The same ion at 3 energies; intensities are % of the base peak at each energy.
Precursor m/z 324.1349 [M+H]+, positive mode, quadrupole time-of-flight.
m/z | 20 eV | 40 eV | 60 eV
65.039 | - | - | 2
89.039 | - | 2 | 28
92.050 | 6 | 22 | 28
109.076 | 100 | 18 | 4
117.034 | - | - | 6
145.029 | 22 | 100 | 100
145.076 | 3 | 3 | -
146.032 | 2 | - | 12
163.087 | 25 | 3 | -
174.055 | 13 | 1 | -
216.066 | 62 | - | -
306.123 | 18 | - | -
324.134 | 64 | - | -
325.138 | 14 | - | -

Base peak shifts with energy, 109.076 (C6H9N2+) first, then 145.029 (C9H5O2+) at the top of the ramp.
{"fragments": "306.123 C18H16N3O2+; 216.066 C12H10NO3+; 174.055 C10H8NO2+; 163.087 C9H11N2O+; 145.029 C9H5O2+; 109.076 C6H9N2+; 92.050 C6H6N+; 89.039 C7H5+", "formula": "C18H17N3O3", "smiles": "O=C(CCNC(=O)c1coc2ccccc12)NCc1ccccn1"}
